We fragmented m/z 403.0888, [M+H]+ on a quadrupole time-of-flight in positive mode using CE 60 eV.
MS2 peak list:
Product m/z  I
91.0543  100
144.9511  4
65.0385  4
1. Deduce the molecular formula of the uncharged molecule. C20H19ClN2O3S
2. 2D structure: Clc1ccc(-c2cc(C(=O)N3CCC(OCc4ccccc4)CC3)no2)s1
3. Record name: 4-(benzyloxy)-1-[5-(5-chlorothiophen-2-yl)-1,2-oxazole-3-carbonyl]piperidine
